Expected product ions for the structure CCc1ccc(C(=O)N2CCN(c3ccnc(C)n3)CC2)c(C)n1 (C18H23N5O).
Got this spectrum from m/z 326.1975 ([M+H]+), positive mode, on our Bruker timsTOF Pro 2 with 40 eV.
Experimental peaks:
(77.040, 2)[C6H5+] (91.055, 3)[C7H7+] (93.071, 14) (103.055, 2)[C8H7+] (120.082, 40)[C8H10N+] (136.088, 6)[C7H10N3+] (148.077, 100)[C9H10NO+] (150.092, 3)[C9H12NO+] (174.090, 2) (179.130, 5)[C9H15N4+] (217.134, 65)[C13H17N2O+] (326.199, 11)[C18H24N5O+]
CCS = 188.8
